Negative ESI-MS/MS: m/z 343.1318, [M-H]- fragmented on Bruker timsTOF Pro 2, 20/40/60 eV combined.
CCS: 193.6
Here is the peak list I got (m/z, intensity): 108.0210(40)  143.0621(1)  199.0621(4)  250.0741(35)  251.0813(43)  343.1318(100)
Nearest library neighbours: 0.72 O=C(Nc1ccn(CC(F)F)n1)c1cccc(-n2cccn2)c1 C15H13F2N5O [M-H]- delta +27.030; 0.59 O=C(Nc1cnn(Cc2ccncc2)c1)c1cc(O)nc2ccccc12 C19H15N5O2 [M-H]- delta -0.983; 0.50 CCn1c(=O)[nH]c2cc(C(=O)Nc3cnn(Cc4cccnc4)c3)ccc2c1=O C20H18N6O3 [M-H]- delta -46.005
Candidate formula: C19H16N6O
Which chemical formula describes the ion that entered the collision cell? C19H15N6O-
Give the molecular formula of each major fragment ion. 251.0813 C13H9N5O-, 250.0741 C13H8N5O-, 199.0621 C10H7N4O-, 108.0210 C4H2N3O-
Suggested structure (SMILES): O=C(Nc1ccn(Cc2ccncc2)n1)c1cccc(-n2cccn2)c1
